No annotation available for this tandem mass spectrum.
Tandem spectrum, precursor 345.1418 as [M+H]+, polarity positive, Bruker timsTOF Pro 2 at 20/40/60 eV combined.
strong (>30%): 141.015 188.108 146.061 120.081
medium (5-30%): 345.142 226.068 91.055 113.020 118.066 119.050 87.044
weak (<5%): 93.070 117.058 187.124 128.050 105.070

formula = C19H18F2N2O2
smiles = O=C(NCCCC(=O)N1Cc2ccccc2C1)c1c(F)cccc1F
